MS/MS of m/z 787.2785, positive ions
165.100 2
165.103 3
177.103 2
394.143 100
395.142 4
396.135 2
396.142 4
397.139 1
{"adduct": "[2M+H]+", "formula": "C18H23N3O5S", "rdbe": "9", "smiles": "c1cc(S(=O)(=O)NCc2ccc(N3CCOCC3)nc2)cc(OC)c1OC", "name": "3,4-dimethoxy-N-{[6-(morpholin-4-yl)pyridin-3-yl]methyl}benzene-1-sulfonamide", "instrument": "Bruker timsTOF Pro 2", "collision_energy": "40 eV"}
